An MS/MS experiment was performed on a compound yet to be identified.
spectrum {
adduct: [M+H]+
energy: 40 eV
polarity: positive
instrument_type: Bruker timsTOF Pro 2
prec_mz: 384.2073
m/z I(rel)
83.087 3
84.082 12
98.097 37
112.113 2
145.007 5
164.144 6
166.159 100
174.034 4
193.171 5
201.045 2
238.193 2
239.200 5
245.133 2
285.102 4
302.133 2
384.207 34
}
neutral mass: 383.1991
precursor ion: C17H30N5O3S+
fragments: 166.159 C11H20N+; 98.097 C6H12N+; 84.082 C5H10N+
diagnostic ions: 84.082 = tetrahydropyridinium (piperidine type)
formula: C17H29N5O3S
rdbe: 6
groups: amide, tertiary amine, sulfonamide, piperidine, pyrazole
smiles: Cn1cc(S(=O)(=O)NCC(=O)NC2CCN(CC3CCCC3)CC2)cn1
name: N-[1-(cyclopentylmethyl)piperidin-4-yl]-2-(1-methyl-1H-pyrazole-4-sulfonamido)acetamide
